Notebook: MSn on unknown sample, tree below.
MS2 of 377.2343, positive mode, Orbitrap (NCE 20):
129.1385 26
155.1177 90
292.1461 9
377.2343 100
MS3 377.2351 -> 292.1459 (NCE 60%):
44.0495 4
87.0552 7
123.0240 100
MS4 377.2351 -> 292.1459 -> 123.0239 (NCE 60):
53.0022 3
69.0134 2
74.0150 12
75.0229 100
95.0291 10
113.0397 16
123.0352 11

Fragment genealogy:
C20H30FN4O2+ -(C5H11N)-> C15H19FN3O2+ -(C8H15N3O)-> C7H4FO+
- So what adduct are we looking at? [M+H]+
- Predicted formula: C20H29FN4O2
- Any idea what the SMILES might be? O=C(NCCN1CCCCC1)NC1CCN(C(=O)c2ccccc2F)CC1
